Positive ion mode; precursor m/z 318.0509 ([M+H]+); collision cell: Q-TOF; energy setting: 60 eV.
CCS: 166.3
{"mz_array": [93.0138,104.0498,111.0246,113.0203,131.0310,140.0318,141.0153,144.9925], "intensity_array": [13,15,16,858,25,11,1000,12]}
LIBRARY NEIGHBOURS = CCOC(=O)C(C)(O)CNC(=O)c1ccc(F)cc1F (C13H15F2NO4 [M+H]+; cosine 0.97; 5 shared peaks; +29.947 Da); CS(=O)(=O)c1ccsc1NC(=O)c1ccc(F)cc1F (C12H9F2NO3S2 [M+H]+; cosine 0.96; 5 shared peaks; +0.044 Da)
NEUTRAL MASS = 317.0434
CANDIDATE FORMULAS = C9H8F5N3O4 (+0.4 ppm), C15H9F2N3OS (+0.6 ppm), C10H7N9O2S (-2.3 ppm), C8H6F3N9S (+5.4 ppm), C11H9F2N3O6 (-7.3 ppm); 74 CHNOPSFCl formulas within 10 ppm
FORMULA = C15H9F2N3OS
PRECURSOR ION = C15H10F2N3OS+
FRAGMENTS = 141.0153 C7H3F2O+; 113.0203 C6H3F2+
SMILES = O=C(Nc1nc(-c2ccccc2)ns1)c1ccc(F)cc1F
